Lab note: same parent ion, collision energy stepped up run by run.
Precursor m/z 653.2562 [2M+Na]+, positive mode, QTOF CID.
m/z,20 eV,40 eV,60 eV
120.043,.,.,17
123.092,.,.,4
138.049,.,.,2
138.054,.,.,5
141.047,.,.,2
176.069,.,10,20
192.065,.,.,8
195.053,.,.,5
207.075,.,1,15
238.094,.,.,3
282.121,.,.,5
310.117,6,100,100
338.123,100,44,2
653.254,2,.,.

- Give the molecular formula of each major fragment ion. 338.123 C15H17N5NaO3+; 176.069 C8H11NNaO2+; 120.043 C5H7NNaO+
- What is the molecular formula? C15H17N5O3
- Give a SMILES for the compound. CC(C(=O)N1CCC(C(=O)O)C1)n1nnc(-c2ccccc2)n1
- Name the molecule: 1-[2-(5-phenyl-2H-1,2,3,4-tetrazol-2-yl)propanoyl]pyrrolidine-3-carboxylic acid
